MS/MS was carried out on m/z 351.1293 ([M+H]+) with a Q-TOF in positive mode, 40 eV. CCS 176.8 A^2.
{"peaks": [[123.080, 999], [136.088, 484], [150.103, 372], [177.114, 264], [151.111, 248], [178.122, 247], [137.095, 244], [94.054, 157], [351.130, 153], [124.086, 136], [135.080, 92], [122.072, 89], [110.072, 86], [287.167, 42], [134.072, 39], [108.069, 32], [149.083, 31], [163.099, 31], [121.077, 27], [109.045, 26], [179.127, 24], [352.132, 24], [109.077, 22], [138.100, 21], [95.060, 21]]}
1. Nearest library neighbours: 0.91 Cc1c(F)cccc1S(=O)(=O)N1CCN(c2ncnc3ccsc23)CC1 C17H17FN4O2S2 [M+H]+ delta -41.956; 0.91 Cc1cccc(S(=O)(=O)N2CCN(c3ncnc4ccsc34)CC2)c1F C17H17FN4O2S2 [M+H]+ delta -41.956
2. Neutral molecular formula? C16H19FN4O2S
3. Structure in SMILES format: Cc1nccc(N2CCN(S(=O)(=O)Cc3ccccc3F)CC2)n1
